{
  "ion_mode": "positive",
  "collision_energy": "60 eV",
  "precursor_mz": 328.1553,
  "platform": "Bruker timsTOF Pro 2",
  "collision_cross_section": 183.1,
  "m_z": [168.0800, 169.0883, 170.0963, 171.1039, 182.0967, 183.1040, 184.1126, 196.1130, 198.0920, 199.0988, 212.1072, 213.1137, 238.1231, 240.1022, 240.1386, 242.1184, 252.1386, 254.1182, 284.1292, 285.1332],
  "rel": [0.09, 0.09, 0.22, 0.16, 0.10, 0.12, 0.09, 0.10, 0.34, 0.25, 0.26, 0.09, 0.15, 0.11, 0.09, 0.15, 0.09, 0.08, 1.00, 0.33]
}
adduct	[M+H]+
neutral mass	327.1471
precursor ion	C19H22NO4+
fragments	284.1292 C17H18NO3+, 242.1184 C15H16NO2+, 212.1072 C14H14NO+, 198.0920 C13H12NO+, 170.0963 C12H12N+
formula	C19H21NO4
rdbe	10
groups	carboxylic acid, methoxy, benzene ring, pyridine
smiles	COc1cc(C)c(-c2cncc(C3OCCC3C(=O)O)c2)c(C)c1
